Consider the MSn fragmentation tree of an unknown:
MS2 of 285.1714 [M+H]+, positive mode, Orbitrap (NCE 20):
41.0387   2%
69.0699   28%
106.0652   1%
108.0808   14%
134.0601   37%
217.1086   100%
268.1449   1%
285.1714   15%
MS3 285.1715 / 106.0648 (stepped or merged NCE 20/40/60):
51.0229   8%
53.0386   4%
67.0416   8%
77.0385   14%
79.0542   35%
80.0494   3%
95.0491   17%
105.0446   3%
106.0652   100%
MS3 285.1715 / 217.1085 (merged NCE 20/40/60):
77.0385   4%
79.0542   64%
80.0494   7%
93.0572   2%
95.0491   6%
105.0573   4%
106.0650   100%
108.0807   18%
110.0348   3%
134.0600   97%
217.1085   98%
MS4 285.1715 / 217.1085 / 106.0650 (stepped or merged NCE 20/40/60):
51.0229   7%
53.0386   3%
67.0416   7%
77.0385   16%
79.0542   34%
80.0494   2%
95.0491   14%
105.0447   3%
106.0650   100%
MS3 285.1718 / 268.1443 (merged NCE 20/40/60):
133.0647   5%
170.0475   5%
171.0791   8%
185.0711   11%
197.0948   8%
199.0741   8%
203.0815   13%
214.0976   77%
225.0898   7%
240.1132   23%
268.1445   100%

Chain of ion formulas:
C16H21N4O+, minus C9H13N3O gives C7H8N+
C16H21N4O+, minus C5H8 gives C11H13N4O+, minus C4H5N3O gives C7H8N+
C16H21N4O+, minus H3N gives C16H18N3O+
Q: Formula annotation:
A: C16H20N4O
Q: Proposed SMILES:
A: CC(C1CC1)n1cc(NC(=O)c2cc[nH]c2C2CC2)cn1
